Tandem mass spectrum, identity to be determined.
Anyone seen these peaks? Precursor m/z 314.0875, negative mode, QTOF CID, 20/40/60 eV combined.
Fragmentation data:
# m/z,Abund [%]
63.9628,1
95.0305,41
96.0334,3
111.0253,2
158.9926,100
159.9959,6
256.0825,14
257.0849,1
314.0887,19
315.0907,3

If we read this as [M-H]-, the neutral should be 314.0875 + 1.0073 = 315.0948 Da.
10 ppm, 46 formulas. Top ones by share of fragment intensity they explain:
C13H16F2N3O2P -0.1 ppm, 97%
C14H18FNO4S +2.3 ppm, 96%
C10H17F3N3O3P -3.8 ppm, 94%
C12H15F2N5OS -5.6 ppm, 97%
C14H19ClFN3S -7.8 ppm, 97%
Coverage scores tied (C14H18FNO4S, C13H16F2N3O2P); formula set to C14H18FNO4S (+2.3 ppm, RDBE 6).
Fragment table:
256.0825 C12H15FNO2S-, loss of C2H2O2
158.9926 C6H4FO2S-, loss of C8H13NO2
95.0305 C6H4F-, loss of C8H13NO4S
Annotation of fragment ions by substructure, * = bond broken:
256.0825 *N(C1CCCCC1)S(=O)(=O)c1ccc(F)cc1
158.9926 *S(=O)(=O)c1ccc(F)cc1
95.0305 *c1ccc(F)cc1
Confirmed: O=C(O)CN(C1CCCCC1)S(=O)(=O)c1ccc(F)cc1 (C14H18FNO4S).
